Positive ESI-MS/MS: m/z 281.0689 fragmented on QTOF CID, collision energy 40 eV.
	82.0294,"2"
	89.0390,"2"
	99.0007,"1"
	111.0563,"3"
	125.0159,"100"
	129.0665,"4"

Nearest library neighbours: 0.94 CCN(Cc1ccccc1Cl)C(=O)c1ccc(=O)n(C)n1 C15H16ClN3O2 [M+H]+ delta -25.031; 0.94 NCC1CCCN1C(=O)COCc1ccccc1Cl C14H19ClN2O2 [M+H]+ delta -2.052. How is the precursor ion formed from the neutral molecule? [M+H]+. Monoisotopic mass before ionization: 280.0615. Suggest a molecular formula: C13H13ClN2O3. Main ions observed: 129.0665 C5H9N2O2+; 125.0159 C7H6Cl+. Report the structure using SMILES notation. O=C1NCC2(CN(C(=O)Cc3ccc(Cl)cc3)C2)O1.
